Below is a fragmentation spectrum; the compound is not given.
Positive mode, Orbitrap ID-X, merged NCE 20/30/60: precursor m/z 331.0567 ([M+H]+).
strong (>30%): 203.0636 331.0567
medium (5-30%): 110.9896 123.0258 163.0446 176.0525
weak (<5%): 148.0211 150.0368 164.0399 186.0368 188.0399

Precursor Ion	C16H15N2O2S2+
Fragments	203.0636 C11H11N2S+; 176.0525 C10H10NS+; 150.0368 C8H8NS+; 123.0258 C7H7S+; 110.9896 C5H3OS+
Formula	C16H14N2O2S2
Groups	ester; aniline nitrogen; benzene ring; thiophene; thiazole
Smiles	Cc1cccc2sc(N3CC(OC(=O)c4ccsc4)C3)nc12
